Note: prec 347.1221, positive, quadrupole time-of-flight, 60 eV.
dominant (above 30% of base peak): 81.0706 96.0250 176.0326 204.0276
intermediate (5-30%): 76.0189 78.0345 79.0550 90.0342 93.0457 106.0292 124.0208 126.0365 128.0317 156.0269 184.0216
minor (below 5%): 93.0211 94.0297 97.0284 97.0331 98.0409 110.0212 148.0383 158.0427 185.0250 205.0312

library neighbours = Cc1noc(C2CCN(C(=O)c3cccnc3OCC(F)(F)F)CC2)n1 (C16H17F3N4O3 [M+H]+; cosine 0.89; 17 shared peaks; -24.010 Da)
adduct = [M+H]+
formula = C15H17F3N2O4
smiles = O=C(NC1CCC(C(=O)O)CC1)c1cccnc1OCC(F)(F)F
